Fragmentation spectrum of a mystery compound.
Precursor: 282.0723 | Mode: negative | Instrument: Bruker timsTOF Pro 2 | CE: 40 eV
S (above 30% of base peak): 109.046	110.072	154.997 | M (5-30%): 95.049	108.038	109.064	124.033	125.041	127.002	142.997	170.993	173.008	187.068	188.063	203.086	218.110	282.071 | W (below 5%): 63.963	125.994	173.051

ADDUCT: [M-H]-
NEUTRAL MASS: 283.0791
PRECURSOR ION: C12H13FN3O2S-
FRAGMENTS: 154.997 C7H4FOS-; 110.072 C5H8N3-; 109.046 C7H6F-
FORMULA: C12H14FN3O2S
RDBE: 7
GROUPS: aniline nitrogen, sulfonamide, benzene ring, pyrazole, aryl fluoride
SMILES: Cc1cc(NS(=O)(=O)c2cc(F)ccc2C)n(C)n1
